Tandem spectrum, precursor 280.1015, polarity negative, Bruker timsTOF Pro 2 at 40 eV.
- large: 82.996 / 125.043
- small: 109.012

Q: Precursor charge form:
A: [M-H]-
Q: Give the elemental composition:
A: C14H19NO3S
Q: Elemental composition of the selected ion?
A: C14H18NO3S-
Q: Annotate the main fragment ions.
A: 125.043 C7H9S-; 82.996 C4H3S-
Q: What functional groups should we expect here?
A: carboxylic acid; amide; piperidine; thiophene
Q: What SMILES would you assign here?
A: CC(C)c1ccsc1C(=O)N1CCCC(C(=O)O)C1
